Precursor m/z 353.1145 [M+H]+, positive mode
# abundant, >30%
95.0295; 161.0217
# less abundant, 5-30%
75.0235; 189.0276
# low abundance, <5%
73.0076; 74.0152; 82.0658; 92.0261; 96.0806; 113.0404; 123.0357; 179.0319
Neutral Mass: 352.1068
Candidate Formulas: C14H19F3N2O3S (+1.1 ppm), C19H22ClFOS (+2.4 ppm), C12H19ClF2N6S (+6.7 ppm), C20H17FN2OS (+7.6 ppm); 103 CHNOPSFCl formulas within 10 ppm
Formula: C14H19F3N2O3S
Precursor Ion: C14H20F3N2O3S+
Rdbe: 5
Name: 1-{1-[3-(trifluoromethoxy)benzenesulfonyl]piperidin-3-yl}ethan-1-amine
Smiles: CC(N)C1CCCN(S(=O)(=O)c2cccc(OC(F)(F)F)c2)C1
Instrument: Bruker timsTOF Pro 2
Collision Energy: 60 eV
Ccs: 177.1
